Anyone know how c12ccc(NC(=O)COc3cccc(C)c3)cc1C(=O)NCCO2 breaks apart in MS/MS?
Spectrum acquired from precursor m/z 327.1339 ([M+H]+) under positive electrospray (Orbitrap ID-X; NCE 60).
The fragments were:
Abundant, 30-100%	219.077 [C11H11N2O3+], 191.082 [C10H11N2O2+], 148.039 [C8H6NO2+], 121.065 [C8H9O+], 119.060 [C7H7N2+], 109.065 [C7H9O+], 93.070 [C7H9+], 91.054 [C7H7+]
Less abundant, 5-30%	149.047 [C8H7NO2+], 120.044 [C7H6NO+], 95.049 [C6H7O+], 70.029 [C3H4NO+]
